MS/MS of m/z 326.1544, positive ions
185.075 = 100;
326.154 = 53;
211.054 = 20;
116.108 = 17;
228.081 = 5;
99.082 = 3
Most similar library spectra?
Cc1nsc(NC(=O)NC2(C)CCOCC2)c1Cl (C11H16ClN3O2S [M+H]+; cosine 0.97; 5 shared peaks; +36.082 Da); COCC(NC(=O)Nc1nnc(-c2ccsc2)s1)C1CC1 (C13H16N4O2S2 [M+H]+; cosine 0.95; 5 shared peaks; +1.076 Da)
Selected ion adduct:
[M+H]+
Give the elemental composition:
C15H23N3O3S
List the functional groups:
urea; thiazole
Can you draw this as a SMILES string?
CC1(NC(=O)Nc2ncc(C3CCOCC3)s2)CCCOC1
Instrument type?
Bruker timsTOF Pro 2
Energy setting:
20 eV
CCS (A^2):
179.8
